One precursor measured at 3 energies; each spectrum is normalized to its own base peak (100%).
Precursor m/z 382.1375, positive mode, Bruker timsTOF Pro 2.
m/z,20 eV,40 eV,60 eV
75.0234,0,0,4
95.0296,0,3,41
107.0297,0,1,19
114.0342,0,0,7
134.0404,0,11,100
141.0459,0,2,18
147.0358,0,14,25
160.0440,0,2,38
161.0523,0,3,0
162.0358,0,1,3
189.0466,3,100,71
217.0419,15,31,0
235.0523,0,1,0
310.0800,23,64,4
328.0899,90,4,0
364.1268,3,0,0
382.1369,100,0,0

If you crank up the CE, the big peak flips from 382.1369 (C21H18F2N3O2+) to 134.0404 (C8H5FN+).
Adduct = [M+H]+
Formula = C21H17F2N3O2
Smiles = O=C(c1nn(-c2ccc(F)cc2)ccc1=O)N(c1ccc(F)cc1)C1CCC1
